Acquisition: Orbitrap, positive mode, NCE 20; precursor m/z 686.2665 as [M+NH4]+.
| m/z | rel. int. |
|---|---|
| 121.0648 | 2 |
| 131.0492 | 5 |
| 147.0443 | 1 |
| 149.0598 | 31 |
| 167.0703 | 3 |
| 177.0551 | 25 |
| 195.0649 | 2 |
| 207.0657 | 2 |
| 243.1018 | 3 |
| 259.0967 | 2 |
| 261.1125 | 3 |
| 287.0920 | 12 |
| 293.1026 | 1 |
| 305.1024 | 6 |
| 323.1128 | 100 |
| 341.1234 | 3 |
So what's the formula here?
C31H40O16
Best-matching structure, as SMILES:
c1cc(C=CC(=O)OC2C(C)OC(OC3C=C(CO)C4C(OC5OC(CO)C(O)C(O)C5O)OC=CC34)C(O)C2O)cc(O)c1OC
Identify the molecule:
Scropheanoside I
